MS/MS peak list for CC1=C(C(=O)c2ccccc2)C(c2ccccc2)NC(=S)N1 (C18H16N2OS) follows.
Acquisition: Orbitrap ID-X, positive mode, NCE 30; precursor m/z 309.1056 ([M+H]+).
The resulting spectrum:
167.085 100
250.123 34 C17H16NO+
105.033 19 C7H5O+
233.096 7 C17H13O+
129.070 3 C10H9+
172.076 3 C11H10NO+
